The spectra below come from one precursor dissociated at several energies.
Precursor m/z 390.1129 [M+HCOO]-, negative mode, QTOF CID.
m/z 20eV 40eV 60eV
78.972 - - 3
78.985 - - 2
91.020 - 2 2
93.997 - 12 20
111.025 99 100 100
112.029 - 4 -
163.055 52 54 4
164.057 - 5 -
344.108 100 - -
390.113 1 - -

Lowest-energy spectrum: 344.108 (C14H19FN3O4S-) on top. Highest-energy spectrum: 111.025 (C6H4FO-) on top.
1. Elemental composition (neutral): C14H20FN3O4S
2. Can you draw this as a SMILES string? CS(=O)(=O)N1CCN(C(=O)NCCOc2ccc(F)cc2)CC1
